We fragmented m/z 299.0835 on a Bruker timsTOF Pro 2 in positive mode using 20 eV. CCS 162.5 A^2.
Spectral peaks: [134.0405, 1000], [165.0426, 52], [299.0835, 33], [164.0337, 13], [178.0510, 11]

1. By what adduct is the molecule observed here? [M+H]+
2. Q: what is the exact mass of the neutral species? 298.0754
3. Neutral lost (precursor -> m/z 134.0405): C8H7NO3
4. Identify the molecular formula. C16H11FN2O3
5. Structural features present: lactam; nitrile; benzene ring; aryl fluoride
6. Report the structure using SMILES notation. O(Cc1ccc(F)c(C#N)c1)c1cccc2c1NC(=O)CO2
